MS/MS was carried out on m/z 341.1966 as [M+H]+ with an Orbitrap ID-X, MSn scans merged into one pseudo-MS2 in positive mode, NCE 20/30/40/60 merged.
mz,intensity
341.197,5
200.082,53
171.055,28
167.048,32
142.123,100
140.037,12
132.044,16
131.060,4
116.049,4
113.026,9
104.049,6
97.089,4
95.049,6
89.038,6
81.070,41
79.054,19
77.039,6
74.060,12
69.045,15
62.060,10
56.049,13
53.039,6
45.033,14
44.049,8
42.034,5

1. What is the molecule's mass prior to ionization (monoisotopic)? 340.1899
2. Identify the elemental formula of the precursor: C19H25N4O2+
3. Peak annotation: 200.082 C11H10N3O+, 171.055 C10H7N2O+, 167.048 C10H5N3+, 142.123 C8H16NO+, 81.070 C6H9+, 79.054 C6H7+, 69.045 C3H5N2+, 45.033 C2H5O+
4. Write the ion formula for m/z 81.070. C6H9+
5. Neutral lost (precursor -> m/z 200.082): C8H15NO
6. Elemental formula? C19H24N4O2
7. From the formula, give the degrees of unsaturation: 10
8. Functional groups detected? urea, benzene ring, morpholine, pyrazole
9. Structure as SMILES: Cn1cc(NC(=O)N2CCOC3(CCCC3)C2)c(-c2ccccc2)n1
